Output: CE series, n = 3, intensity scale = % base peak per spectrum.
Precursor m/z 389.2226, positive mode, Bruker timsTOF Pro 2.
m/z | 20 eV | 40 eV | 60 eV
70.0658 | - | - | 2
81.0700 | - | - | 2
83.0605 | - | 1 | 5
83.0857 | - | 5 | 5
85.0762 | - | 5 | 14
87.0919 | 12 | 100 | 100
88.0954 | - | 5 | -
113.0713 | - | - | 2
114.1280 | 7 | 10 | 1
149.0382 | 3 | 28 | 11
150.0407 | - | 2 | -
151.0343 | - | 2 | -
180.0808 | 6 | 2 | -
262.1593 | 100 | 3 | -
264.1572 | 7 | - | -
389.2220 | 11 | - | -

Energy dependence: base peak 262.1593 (C11H24N3O2S+) at low CE -> 87.0919 (C4H11N2+) at high CE.
Q: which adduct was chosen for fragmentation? [M+H]+
Key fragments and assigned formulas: 262.1593 C11H24N3O2S+, 149.0382 C4H9N2O2S+, 87.0919 C4H11N2+, 85.0762 C4H9N2+
Best-fit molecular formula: C17H32N4O4S
Structure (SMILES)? CN(C1CCCCC1)S(=O)(=O)N1CCN(C(=O)NC2CCOCC2)CC1
